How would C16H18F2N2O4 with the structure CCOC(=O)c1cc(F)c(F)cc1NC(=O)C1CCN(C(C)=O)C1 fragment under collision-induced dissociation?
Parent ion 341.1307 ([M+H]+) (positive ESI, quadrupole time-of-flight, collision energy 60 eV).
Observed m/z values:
# s (30-100%)
70.066, 98.061
# m (5-30%)
168.062, 196.058
# w (0-5%)
68.050, 69.034, 153.039, 156.026, 168.026, 182.006, 224.053
